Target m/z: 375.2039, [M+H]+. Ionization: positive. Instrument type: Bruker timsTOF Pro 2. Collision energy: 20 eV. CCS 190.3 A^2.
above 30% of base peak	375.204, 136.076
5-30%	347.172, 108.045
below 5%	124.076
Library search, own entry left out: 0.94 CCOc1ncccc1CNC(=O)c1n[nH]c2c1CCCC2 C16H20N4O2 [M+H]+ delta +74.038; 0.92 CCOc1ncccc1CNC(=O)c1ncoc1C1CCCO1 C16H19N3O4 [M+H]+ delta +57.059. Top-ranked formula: C19H26N4O4. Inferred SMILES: CCOc1ncccc1CNC(=O)CN1C(=O)NC2(CCCCC2C)C1=O.
